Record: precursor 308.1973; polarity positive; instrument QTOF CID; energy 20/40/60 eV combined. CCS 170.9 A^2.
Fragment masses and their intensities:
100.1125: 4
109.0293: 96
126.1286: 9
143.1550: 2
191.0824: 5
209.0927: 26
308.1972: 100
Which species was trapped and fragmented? [M+H]+
Q: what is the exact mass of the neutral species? 307.1896
Parent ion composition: C16H26N3O3+
What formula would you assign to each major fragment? 209.0927 C10H13N2O3+, 191.0824 C10H11N2O2+, 126.1286 C8H16N+, 109.0293 C6H5O2+, 100.1125 C6H14N+
The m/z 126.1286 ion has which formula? C8H16N+
What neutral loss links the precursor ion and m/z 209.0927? C6H13N
Determine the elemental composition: C16H25N3O3
Number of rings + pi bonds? 6
Functional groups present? amide; tertiary amine; piperidine; furan
In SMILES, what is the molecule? Cc1occc1C(=O)NCC(=O)NCCN1CCCCC1C
